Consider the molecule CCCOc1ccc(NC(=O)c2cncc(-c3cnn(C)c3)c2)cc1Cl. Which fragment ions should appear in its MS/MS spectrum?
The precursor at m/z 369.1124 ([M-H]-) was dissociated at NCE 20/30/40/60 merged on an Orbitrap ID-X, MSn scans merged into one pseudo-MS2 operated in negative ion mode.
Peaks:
m/z 167.985 : 100%, 326.057 : 90%, 369.112 : 35%, 132.009 : 10%, 89.003 : 4%.
